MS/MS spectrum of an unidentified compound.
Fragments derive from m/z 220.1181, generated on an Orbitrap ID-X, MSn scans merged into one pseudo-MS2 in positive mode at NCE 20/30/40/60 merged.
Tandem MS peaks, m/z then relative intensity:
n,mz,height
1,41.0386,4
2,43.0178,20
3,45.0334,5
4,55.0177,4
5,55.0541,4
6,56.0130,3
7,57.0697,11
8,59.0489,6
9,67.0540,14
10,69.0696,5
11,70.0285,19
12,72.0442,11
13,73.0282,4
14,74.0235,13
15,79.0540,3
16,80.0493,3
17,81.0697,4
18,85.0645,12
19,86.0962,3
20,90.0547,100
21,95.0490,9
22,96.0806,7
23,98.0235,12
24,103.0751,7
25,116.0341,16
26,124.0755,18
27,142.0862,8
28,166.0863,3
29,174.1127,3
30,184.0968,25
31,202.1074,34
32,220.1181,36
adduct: [M+H]+
neutral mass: 219.1107
precursor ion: C9H18NO5+
fragments: 202.1074 C9H16NO4+, 184.0968 C9H14NO3+, 124.0755 C7H10NO+, 116.0341 C4H6NO3+, 90.0547 C3H8NO2+, 70.0285 C3H4NO+, 67.0540 C5H7+, 43.0178 C2H3O+
neutral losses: H2O (water) to 202.1074, H4O2 (two waters) to 184.0968
diagnostic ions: 57.0697 = butyl cation
formula: C9H17NO5
rdbe: 2
class: Organooxygen compounds / Alcohols and polyols
np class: Amino acids and Peptides / Small peptides
groups: carboxylic acid; amide; alcohol
smiles: CC(C)(CO)C(O)C(=O)NCCC(=O)O
name: pantothenic acid
